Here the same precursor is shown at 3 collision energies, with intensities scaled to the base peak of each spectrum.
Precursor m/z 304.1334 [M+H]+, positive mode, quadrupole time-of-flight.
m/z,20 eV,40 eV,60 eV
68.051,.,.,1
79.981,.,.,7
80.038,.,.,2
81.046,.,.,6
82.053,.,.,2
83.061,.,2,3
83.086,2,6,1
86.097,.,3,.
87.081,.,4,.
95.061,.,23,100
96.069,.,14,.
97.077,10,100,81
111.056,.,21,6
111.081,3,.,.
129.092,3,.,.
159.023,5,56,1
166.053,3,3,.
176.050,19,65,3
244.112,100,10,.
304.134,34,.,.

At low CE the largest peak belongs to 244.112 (C10H18N3O2S+); by high CE, 95.061 (C5H7N2+) is largest.
Fragments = 244.112 C10H18N3O2S+, 176.050 C5H10N3O2S+, 159.023 C5H7N2O2S+, 97.077 C5H9N2+, 96.069 C5H8N2+, 95.061 C5H7N2+
Formula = C12H21N3O4S
Smiles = Cc1cnn(C)c1S(=O)(=O)NC(CC(=O)O)C(C)(C)C
Name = 3-(1,4-dimethyl-1H-pyrazole-5-sulfonamido)-4,4-dimethylpentanoic acid
